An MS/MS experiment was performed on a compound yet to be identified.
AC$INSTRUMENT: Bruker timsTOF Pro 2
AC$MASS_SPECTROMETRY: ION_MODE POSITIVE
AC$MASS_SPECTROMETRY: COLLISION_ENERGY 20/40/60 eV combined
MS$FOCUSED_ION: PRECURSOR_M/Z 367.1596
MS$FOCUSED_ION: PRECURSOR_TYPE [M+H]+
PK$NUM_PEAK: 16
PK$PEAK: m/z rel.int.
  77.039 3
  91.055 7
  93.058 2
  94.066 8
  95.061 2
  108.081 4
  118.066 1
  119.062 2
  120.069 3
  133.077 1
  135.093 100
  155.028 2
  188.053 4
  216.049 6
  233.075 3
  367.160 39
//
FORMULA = C20H22N4OS
NAME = 2-benzyl-4-methyl-N-(2-methyl-4,5,6,7-tetrahydro-2H-indazol-4-yl)-1,3-thiazole-5-carboxamide
SMILES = Cc1nc(Cc2ccccc2)sc1C(=O)NC1CCCc2nn(C)cc21
